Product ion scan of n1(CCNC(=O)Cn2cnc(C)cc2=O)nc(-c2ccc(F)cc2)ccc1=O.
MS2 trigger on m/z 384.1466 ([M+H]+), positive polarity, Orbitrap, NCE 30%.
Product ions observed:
0-5%: 84.044 [C4H6NO+] 111.055 [C5H7N2O+] 123.055 [C6H7N2O+] 234.104 [C12H13FN3O+]. 5-30%: 141.065 217.077 [C12H10FN2O+]. 30-100%: 151.050 [C7H7N2O2+].
